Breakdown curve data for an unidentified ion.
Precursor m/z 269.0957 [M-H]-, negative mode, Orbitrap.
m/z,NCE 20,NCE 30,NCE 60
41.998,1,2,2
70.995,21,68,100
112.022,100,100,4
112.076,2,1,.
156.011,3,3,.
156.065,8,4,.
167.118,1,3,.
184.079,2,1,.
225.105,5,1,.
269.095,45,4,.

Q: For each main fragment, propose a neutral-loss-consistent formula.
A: 112.022 C5H6NS-
Q: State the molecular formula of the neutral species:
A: C12H18N2O3S
Q: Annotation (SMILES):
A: CCC(C)C(NC(=O)c1sc(C)nc1C)C(=O)O
